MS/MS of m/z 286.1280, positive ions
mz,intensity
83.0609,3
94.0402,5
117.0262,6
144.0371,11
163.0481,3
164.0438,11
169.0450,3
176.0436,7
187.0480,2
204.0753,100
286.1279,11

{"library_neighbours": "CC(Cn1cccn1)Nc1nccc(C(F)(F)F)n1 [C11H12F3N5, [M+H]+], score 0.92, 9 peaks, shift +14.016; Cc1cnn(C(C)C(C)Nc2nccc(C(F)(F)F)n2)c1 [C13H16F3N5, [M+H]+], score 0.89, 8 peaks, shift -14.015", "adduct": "[M+H]+", "formula": "C12H14F3N5", "groups": "pyrazole, pyrimidine, trifluoromethyl", "smiles": "Cc1cnn(CC(C)Nc2nccc(C(F)(F)F)n2)c1", "instrument": "Bruker timsTOF Pro 2", "collision_energy": "stepped 20/40/60 eV", "ccs": "154.9"}
